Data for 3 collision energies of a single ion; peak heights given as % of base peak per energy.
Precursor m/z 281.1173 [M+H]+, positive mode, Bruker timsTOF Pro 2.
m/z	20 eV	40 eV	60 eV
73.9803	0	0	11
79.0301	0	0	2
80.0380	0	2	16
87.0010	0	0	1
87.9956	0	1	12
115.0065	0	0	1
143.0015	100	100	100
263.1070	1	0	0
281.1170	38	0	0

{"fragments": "143.0015 C5H4ClN2O+, 80.0380 C4H4N2+", "formula": "C13H17ClN4O", "smiles": "Cn1cc(Cl)c(C(=O)NCC2(C#N)CCCCC2)n1"}
